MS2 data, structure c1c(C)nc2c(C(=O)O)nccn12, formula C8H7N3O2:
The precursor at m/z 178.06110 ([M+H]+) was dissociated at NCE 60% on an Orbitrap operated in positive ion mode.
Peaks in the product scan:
134.07095 : 1000 "C7H8N3+" | 107.06001 : 864 | 97.03930 : 441 | 80.04909 : 332 | 52.01795 : 246 | 53.03835 : 163 | 56.04923 : 158 | 66.03352 : 143
